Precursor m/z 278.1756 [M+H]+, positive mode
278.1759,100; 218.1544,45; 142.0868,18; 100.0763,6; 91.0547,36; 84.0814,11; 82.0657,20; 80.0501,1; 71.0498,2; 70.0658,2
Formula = C16H23NO3
Fragments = 218.1544 C14H20NO+; 142.0868 C7H12NO2+; 91.0547 C7H7+; 84.0814 C5H10N+; 82.0657 C5H8N+
Smiles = O=C(O)CCN1CCC(OCCCc2ccccc2)C1
Instrument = Bruker timsTOF Pro 2
Collision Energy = stepped 20/40/60 eV
Ccs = 164.0
